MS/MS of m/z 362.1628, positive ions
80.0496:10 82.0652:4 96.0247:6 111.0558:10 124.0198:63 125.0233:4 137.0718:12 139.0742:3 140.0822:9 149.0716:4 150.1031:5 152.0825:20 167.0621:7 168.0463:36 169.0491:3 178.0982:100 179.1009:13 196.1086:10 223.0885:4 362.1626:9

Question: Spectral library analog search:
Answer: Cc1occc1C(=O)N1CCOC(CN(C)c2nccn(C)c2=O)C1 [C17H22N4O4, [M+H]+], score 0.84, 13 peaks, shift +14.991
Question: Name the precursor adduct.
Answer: [M+H]+
Question: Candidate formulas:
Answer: C10H26ClFN7O2P (-0.8 ppm), C17H20FN5O3 (+1.4 ppm), C12H20F5N5O2 (+5.0 ppm), C12H18F3N9O (-8.6 ppm); 66 CHNOPSFCl formulas within 10 ppm
Question: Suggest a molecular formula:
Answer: C17H20FN5O3
Question: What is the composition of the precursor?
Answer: C17H21FN5O3+
Question: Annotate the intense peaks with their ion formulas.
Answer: 196.1086 C9H14N3O2+, 168.0463 C8H7FNO2+, 167.0621 C8H8FN2O+, 140.0822 C6H10N3O+, 124.0198 C6H3FNO+, 111.0558 C5H7N2O+, 96.0247 C5H3FN+, 80.0496 C5H6N+
Question: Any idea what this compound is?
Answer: 3-({[4-(3-fluoropyridine-4-carbonyl)morpholin-2-yl]methyl}(methyl)amino)-1-methyl-1,2-dihydropyrazin-2-one
Question: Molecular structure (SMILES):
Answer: CN(CC1CN(C(=O)c2ccncc2F)CCO1)c1nccn(C)c1=O
Question: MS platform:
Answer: Bruker timsTOF Pro 2
Question: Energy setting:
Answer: 40 eV
Question: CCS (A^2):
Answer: 180.6
